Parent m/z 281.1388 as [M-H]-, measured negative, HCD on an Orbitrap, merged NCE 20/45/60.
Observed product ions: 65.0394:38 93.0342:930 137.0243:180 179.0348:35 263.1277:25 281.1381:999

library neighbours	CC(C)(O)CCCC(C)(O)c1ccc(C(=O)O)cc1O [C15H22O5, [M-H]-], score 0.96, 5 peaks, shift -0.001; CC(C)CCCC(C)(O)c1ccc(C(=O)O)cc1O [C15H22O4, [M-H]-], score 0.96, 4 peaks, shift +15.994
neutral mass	282.1467
formula	C15H22O5
np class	Terpenoids / Sesquiterpenoids
smiles	O=C(O)c1ccc(C(C)(O)CCCC(C)CO)c(O)c1
name	12-Hydroxysydonic acid
main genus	Penicillium
